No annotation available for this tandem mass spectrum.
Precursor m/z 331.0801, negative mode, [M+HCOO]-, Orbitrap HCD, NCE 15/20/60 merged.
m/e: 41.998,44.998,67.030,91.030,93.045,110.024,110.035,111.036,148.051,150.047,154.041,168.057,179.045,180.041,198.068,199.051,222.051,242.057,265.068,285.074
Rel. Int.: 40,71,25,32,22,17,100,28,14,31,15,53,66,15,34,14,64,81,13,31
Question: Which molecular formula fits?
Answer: C9H11FN6O4
Question: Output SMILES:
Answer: [N-]=[N+]=NC1(CO)OC(n2ccc(N)nc2=O)C(F)C1O
Question: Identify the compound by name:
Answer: Azvudine
